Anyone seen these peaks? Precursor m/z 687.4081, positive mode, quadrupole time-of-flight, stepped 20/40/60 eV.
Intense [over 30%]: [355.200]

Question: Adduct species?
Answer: [2M+Na]+
Question: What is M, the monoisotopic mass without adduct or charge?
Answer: 332.2100
Question: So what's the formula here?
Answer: C19H28N2O3
Question: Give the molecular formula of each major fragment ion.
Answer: 355.200 C19H28N2NaO3+
